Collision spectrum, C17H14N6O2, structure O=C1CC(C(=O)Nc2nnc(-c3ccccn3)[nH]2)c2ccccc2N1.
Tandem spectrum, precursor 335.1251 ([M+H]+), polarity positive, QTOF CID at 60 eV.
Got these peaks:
77.0391|0.03;
78.0347|0.05;
80.0501|0.05;
91.0547|0.05;
101.0392|0.07;
105.0455|0.10;
107.0607|0.18;
117.0579|0.03;
118.0658|0.06;
128.0500|1.00;
132.0447|0.04;
146.0605|0.22;
162.0779|0.20
Collision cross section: 184.4
